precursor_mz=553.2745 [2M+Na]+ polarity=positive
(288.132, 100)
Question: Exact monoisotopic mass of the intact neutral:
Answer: 265.1426
Question: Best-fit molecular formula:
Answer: C13H19N3O3
Question: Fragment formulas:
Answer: 288.132 C13H19N3NaO3+
Question: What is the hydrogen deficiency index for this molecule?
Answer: 6
Question: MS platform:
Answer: Bruker timsTOF Pro 2
Question: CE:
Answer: stepped 20/40/60 eV
Question: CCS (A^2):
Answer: 247.7
